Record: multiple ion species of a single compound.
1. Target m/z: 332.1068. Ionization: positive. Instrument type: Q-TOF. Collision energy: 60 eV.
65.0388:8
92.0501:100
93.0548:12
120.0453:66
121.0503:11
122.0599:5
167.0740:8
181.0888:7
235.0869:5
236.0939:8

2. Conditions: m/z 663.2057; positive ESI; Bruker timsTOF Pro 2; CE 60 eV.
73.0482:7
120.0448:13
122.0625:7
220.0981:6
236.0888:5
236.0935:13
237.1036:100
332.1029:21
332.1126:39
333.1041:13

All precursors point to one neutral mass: 331.0995 from 332.1068 as [M+H]+, 331.0992 from 663.2057 as [2M+H]+.
FORMULA: C16H17N3O3S
FRAGMENTS: from the [M+H]+ precursor, 236.0939 C15H12N2O+, 235.0869 C15H11N2O+, 122.0599 C7H8NO+, 120.0453 C7H6NO+, 92.0501 C6H6N+
SMILES: c1nc(C)ccc1C(=O)N1CCc2ccc(S(=O)(=O)NC)cc21
